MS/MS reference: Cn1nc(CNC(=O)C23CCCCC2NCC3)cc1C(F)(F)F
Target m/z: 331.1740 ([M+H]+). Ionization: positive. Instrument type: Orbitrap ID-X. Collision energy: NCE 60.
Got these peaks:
mz: 67.0542, int: 51 C5H7+
mz: 79.0542, int: 38 C6H7+
mz: 81.0698, int: 35 C6H9+
mz: 82.0651, int: 35 C5H8N+
mz: 95.0855, int: 137 C7H11+
mz: 122.0965, int: 41 C8H12N+
mz: 124.1120, int: 999 C8H14N+
mz: 163.0478, int: 52 C6H6F3N2+
mz: 181.0585, int: 47
